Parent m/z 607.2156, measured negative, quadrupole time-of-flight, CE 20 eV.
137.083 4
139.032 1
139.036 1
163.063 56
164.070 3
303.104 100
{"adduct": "[2M-H]-", "neutral_mass": "304.1106", "formula": "C13H16N6OS", "smiles": "O=C(NCc1nc(C2CC2)n[nH]1)Nc1nc2c(s1)CCC2"}
